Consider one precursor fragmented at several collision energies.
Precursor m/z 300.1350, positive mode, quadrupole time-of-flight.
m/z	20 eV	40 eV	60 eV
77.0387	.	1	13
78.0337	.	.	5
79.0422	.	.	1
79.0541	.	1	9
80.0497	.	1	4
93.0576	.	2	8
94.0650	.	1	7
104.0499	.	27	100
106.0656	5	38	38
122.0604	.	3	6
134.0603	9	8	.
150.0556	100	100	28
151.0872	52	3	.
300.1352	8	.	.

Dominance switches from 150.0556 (C8H8NO2+) to 104.0499 (C7H6N+) across the collision energy range.
Selected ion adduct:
[M+H]+
Formula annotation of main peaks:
151.0872 C8H11N2O+; 150.0556 C8H8NO2+; 106.0656 C7H8N+; 104.0499 C7H6N+; 77.0387 C6H5+
Determine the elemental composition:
C16H17N3O3
Annotated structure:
CCc1ccnc(C(=O)NC(Cc2ccncc2)C(=O)O)c1
Q: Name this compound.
2-[(4-ethylpyridin-2-yl)formamido]-3-(pyridin-4-yl)propanoic acid
